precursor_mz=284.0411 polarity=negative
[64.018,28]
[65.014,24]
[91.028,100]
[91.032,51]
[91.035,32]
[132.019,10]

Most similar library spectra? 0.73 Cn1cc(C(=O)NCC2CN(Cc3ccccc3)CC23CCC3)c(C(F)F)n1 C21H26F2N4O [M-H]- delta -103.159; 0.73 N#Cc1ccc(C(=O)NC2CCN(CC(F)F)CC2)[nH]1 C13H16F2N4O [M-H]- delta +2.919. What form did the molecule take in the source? [M-H]-. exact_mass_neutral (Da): 285.0480. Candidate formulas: C12H10ClF2N3O (+1.2 ppm), C12H15NO3S2 (-3.4 ppm), C12H7N5O4 (-5.0 ppm); 36 CHNOPSFCl formulas within 10 ppm. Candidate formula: C12H10ClF2N3O. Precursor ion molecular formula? C12H9ClF2N3O-. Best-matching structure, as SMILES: FC1(F)CC(Nc2nnc(-c3cccc(Cl)c3)o2)C1. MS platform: Bruker timsTOF Pro 2. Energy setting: 60 eV. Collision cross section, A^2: 162.3.
